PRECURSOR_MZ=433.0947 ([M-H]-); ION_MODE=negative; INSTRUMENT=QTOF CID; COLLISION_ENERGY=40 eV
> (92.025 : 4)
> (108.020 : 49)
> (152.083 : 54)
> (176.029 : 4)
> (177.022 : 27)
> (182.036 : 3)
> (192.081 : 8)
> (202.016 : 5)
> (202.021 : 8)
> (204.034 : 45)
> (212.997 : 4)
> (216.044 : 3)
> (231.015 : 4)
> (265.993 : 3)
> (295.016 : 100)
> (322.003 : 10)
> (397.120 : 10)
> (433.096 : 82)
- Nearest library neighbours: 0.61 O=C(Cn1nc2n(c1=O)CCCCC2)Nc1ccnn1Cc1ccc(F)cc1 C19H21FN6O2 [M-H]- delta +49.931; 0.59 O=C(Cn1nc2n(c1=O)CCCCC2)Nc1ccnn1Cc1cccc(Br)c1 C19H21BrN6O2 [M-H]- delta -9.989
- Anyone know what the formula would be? C19H20Cl2N6O2
- Proposed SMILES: O=C(Cn1nc2n(c1=O)CCCCC2)Nc1ccnn1Cc1cccc(Cl)c1Cl
